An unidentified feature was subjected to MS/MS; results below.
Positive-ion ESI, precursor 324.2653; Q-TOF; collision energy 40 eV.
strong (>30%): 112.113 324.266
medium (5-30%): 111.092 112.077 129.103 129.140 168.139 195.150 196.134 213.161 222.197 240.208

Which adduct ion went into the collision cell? [M+H]+
Deduce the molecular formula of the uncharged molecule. C18H33N3O2
Which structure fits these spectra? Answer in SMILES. CN(C)C1CCC(NC(=O)C2CCCN(C(=O)C(C)(C)C)C2)C1
